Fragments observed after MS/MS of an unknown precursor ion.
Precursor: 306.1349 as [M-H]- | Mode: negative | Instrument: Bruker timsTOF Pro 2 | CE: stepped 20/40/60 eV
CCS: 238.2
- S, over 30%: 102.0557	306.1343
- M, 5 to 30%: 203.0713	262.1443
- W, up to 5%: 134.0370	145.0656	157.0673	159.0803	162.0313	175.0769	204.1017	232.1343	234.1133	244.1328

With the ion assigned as [M-H]-, the free molecule has mass 306.1349 + 1.0073 = 307.1422.
24 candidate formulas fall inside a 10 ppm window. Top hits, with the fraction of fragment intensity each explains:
C16H21NO5 +0.7 ppm, 95%
C14H23F2NO2S +1.4 ppm, 91%
C9H21N7O3S -1.6 ppm, 93%
C11H22ClN5O3 +3.4 ppm, 95%
Fragment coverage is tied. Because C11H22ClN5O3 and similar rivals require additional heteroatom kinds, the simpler C16H21NO5 is chosen (+0.7 ppm; RDBE 7).
Annotated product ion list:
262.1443 C15H20NO3-, loss of carbon dioxide (CO2)
232.1343 C14H18NO2-, loss of C2H2O3
203.0713 C12H11O3-, loss of C4H9NO2
162.0313 C9H6O3-, loss of C7H14NO2
102.0557 C4H8NO2-, loss of C12H12O3
Everything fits c1cc(CCC(=O)N(CC)CC(=O)O)cc2c1OCCCO2, a C16H21NO5 molecule.
